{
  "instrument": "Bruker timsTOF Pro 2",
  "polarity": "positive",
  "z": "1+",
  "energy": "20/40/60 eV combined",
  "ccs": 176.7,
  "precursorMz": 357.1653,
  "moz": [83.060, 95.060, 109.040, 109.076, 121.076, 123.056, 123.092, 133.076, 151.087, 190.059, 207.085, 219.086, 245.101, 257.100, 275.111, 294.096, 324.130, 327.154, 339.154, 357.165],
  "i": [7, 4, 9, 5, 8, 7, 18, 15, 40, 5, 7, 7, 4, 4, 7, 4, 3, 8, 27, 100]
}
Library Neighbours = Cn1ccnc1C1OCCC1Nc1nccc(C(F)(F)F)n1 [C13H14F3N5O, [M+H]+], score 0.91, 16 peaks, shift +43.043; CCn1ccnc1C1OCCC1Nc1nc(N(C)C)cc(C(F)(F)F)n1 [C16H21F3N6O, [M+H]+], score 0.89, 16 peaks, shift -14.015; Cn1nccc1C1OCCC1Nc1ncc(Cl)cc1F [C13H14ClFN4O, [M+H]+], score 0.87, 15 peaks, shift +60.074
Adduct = [M+H]+
Candidate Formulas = C19H29ClO2S (+1.0 ppm), C15H19F3N6O (+2.2 ppm), C13H25FN2O8 (-4.1 ppm), C15H27F2O5P (+4.5 ppm), C17H20N6O3 (-4.7 ppm); 68 CHNOPSFCl formulas within 10 ppm
Formula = C15H19F3N6O
Smiles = C(F)(F)(F)c1cc(N(C)C)nc(NC2CCOC2c2nccn2C)n1
